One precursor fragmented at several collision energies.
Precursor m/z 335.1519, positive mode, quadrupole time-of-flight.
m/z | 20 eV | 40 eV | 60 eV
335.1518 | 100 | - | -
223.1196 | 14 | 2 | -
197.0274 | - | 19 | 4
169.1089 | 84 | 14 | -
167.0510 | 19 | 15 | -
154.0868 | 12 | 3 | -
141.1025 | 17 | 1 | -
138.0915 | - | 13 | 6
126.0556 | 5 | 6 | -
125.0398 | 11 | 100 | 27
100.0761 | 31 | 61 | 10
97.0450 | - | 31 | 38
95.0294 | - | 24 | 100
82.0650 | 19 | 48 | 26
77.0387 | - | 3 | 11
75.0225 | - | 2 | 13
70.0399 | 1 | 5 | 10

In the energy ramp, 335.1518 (C16H20FN4O3+) starts as the base peak and 95.0294 (C6H4F+) ends as it.
{"adduct": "[M+H]+", "fragments": "169.1089 C7H13N4O+; 167.0510 C9H8FO2+; 138.0915 C8H12NO+; 125.0398 C7H6FO+; 100.0761 C5H10NO+; 97.0450 C6H6F+; 95.0294 C6H4F+; 82.0650 C5H8N+", "formula": "C16H19FN4O3", "smiles": "O=C(CCOc1ccc(F)cc1)N1CCC(O)(Cn2ccnn2)C1", "name": "3-(4-fluorophenoxy)-1-{3-hydroxy-3-[(1H-1,2,3-triazol-1-yl)methyl]pyrrolidin-1-yl}propan-1-one"}
